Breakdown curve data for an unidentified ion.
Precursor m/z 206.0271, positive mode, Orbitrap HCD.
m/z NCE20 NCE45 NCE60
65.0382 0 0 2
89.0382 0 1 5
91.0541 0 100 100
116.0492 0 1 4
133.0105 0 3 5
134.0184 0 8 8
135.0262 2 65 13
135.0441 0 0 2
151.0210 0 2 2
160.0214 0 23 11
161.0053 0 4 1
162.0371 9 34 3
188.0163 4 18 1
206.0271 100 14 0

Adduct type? [M+H]+. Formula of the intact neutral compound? C10H7NO2S. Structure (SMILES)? O=C(O)c1cccc(-c2cscn2)c1. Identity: 3-(1,3-thiazol-4-yl)benzoic acid.
